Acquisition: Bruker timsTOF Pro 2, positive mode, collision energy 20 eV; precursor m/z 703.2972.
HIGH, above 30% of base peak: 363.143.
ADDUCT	[2M+Na]+
FORMULA	C18H20N4O3
